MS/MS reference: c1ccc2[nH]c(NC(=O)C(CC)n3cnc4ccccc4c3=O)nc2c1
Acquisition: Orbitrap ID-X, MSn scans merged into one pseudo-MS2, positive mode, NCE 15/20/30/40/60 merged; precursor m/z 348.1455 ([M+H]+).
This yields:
41.0386 10
51.0229 19
65.0385 25
75.0228 30
76.0180 11
80.0493 7
92.0494 18
102.0337 19
120.0443 10
129.0446 57
130.0398 34
134.0711 55
147.0552 17
187.0865 100
215.0816 55
348.1451 8
